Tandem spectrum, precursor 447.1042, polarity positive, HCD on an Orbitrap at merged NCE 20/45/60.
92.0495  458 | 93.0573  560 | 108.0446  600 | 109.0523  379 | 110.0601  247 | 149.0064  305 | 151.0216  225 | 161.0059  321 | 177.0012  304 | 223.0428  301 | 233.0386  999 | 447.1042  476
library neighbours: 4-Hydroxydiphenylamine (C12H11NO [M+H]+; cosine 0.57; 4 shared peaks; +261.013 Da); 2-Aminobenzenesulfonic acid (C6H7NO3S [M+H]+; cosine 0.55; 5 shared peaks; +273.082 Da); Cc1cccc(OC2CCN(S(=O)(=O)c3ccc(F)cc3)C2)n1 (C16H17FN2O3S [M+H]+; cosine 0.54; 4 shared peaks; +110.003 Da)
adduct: [M+H]+
neutral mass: 446.0970
candidate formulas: C21H22N2O5S2 (-0.2 ppm), C30H11FN4 (+0.3 ppm), C20H17F2N4O4P (+3.1 ppm), C18H20F6O4S (-3.9 ppm), C12H23ClN6O8S (-3.9 ppm); 171 CHNOPSFCl formulas within 5 ppm
formula: C21H22N2O5S2
precursor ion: C21H23N2O5S2+
fragments: 108.0446 C6H6NO+, 93.0573 C6H7N+, 92.0495 C6H6N+
smiles: c1c(S(=O)(=O)N2CCC(OCc3ccncc3)C2)ccc2sc(C(=O)OCC)cc12
